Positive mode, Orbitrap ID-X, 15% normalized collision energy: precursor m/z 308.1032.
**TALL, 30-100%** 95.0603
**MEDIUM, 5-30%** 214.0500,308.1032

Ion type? [M+H]+
Neutral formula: C17H13N3O3
Can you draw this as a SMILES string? O=C(Nc1ccccc1C(=O)Nc1ccncc1)c1ccco1
Name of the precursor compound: N-{2-[(4-pyridinylamino)carbonyl]phenyl}-2-furamide
